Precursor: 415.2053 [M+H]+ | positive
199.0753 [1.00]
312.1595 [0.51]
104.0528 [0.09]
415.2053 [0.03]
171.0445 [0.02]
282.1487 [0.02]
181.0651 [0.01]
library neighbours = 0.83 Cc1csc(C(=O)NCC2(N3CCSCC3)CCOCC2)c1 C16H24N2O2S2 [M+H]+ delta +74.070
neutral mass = 414.1977
formula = C23H30N2O3S
fragments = 312.1595 C19H22NO3+; 199.0753 C13H11O2+; 104.0528 C4H10NS+
smiles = CCOc1ccc2ccccc2c1C(=O)NCC1(N2CCSCC2)CCOCC1
instrument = Orbitrap ID-X
collision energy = NCE 30%
